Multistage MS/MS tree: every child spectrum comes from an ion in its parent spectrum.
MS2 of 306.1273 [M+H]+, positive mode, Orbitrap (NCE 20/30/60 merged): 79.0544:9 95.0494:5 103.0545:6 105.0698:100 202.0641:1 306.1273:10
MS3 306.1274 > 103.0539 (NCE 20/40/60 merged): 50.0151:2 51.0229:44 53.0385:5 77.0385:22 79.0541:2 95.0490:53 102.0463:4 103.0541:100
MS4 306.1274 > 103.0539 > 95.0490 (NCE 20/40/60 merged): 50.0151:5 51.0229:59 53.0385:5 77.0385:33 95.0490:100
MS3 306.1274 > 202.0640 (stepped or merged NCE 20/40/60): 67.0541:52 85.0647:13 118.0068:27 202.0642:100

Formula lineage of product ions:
C15H20N3O2S+ -(C7H13N3O2S)-> C8H7+
C15H20N3O2S+ -(C8H8)-> C7H12N3O2S+
formula: C15H19N3O2S
smiles: c1(CSc2n[nH]c(=O)n2CC2CCCO2)ccccc1C
